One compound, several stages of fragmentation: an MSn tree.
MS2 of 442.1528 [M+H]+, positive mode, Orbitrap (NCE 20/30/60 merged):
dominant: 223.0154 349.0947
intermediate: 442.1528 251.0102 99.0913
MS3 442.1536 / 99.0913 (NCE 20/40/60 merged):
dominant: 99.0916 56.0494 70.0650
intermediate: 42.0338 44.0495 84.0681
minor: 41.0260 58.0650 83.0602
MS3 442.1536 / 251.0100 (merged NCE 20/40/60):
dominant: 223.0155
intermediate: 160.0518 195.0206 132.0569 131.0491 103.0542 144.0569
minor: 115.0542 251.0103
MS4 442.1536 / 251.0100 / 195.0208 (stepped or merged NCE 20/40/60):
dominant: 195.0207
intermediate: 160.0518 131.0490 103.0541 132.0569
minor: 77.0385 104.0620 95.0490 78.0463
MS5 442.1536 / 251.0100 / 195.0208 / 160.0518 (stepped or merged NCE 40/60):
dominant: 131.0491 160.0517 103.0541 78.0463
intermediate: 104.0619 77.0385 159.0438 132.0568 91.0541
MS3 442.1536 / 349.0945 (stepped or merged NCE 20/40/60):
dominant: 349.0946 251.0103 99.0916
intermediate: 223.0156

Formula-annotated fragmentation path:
C23H25ClN3O4+, minus C18H14ClNO4 gives C5H11N2+
C23H25ClN3O4+, minus C11H17N3 gives C12H8ClO4+, minus C2O2 gives C10H8ClO2+, minus Cl gives C10H8O2+
C23H25ClN3O4+, minus C6H7N gives C17H18ClN2O4+
Question: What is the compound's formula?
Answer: C23H24ClN3O4
Question: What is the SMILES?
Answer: Cc1c(CC(=O)N2CCN(CCc3ccccn3)CC2)c(=O)oc2cc(O)c(Cl)cc12
